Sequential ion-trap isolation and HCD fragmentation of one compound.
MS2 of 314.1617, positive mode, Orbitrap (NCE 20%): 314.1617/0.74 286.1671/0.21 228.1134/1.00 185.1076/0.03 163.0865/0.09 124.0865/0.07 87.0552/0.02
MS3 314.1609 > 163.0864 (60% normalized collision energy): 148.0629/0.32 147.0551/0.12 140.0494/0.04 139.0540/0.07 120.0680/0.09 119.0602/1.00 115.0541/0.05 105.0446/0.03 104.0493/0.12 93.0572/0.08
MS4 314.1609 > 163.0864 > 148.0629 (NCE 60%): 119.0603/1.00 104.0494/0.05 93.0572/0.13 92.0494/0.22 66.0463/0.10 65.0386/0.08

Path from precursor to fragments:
C16H20N5O2+ -(C7H9N3O)-> C9H11N2O+ -(CH3)-> C8H8N2O+
1. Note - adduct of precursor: [M+H]+
2. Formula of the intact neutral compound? C16H19N5O2
3. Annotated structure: Cn1nccc1-c1ccc(CCNC(=O)N2CCNC2=O)cc1
